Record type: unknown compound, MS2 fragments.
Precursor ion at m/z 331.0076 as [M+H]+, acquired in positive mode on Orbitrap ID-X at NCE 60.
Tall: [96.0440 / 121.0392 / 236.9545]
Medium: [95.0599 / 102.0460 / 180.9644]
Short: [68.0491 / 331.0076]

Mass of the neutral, [M+H]+ basis: 331.0076 - 1.0073 = 330.0003 Da
Elemental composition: C15H11BrN2O2, -0.2 ppm, RDBE 11.
Subformula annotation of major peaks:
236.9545 C10H6BrO2+, loss of C5H6N2
180.9644 C8H6Br+, loss of C7H6N2O2
121.0392 C6H5N2O+, loss of C9H7BrO
102.0460 C8H6+, loss of C7H6BrN2O2
95.0599 C5H7N2+, loss of C10H5BrO2
Bond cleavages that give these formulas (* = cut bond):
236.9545 *C(=O)c1oc2ccc(Br)cc2c1C
121.0392 *C(=O)Nc1cccnc1
95.0599 *Nc1cccnc1
Structure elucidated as Cc1c(C(=O)Nc2cccnc2)oc2ccc(Br)cc12; its formula is C15H11BrN2O2.
